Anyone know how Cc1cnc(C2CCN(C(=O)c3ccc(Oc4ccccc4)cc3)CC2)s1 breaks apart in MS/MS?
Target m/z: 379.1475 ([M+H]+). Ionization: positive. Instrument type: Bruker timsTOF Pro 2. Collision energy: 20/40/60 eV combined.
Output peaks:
Moderate [5 to 30%]: m/z 115.0551 141.0710 [C11H9+] 379.1477 [C22H23N2O2S+]
Major [over 30%]: m/z 197.0606 [C13H9O2+]
CCS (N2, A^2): 197.0
